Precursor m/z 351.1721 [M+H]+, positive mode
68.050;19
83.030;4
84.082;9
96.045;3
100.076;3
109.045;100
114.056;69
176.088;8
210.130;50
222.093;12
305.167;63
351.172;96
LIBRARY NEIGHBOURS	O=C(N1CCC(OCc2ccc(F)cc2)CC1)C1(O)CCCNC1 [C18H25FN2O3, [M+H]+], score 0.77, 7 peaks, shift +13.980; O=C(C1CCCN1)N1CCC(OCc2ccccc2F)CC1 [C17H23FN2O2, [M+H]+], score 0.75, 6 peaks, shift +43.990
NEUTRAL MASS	350.1642
CANDIDATE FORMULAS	C20H27ClO3 (-0.1 ppm), C18H23FN2O4 (+1.8 ppm), C16H31ClN2S2 (+8.9 ppm); 55 CHNOPSFCl formulas within 10 ppm
FORMULA	C18H23FN2O4
NEUTRAL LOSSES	CH2O2 (formic acid (or H2O + CO)) to 305.167
DIAGNOSTIC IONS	109.045 = fluorobenzyl; 84.082 = tetrahydropyridinium (piperidine type)
GROUPS	carboxylic acid; amide; secondary amine; benzene ring; piperidine; pyrrolidine; aryl fluoride
SMILES	O=C(O)C1CCC(C(=O)N2CCC(OCc3ccc(F)cc3)CC2)N1
INSTRUMENT	Bruker timsTOF Pro 2
COLLISION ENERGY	20/40/60 eV combined
CCS	173.1
